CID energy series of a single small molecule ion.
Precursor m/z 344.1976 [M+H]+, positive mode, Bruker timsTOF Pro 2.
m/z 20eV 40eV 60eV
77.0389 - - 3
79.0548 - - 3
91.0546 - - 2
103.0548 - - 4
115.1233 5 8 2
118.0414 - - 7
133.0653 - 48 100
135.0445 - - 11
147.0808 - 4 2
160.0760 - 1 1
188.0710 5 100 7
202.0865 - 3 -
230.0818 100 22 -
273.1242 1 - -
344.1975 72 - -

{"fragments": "230.0818 C13H12NO3+; 188.0710 C11H10NO2+", "formula": "C19H25N3O3", "smiles": "CCN1CCN(C(=O)CCc2ncc(-c3ccc(OC)cc3)o2)CC1"}
